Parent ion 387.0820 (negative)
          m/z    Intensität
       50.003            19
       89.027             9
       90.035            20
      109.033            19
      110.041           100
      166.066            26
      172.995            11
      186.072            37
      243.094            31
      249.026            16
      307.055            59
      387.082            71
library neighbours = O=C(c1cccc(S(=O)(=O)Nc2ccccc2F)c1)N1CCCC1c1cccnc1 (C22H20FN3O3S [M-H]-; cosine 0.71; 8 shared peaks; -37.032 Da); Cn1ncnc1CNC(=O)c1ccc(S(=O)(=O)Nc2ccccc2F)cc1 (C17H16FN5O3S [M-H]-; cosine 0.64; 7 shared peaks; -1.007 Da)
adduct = [M-H]-
neutral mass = 388.0893
formula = C19H17FN2O4S
smiles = c1(CN(C)C(=O)c2cccc(S(=O)(=O)Nc3ccccc3F)c2)ccco1
instrument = Orbitrap ID-X, MSn scans merged into one pseudo-MS2
collision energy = stepped or merged NCE 20/40/45/60
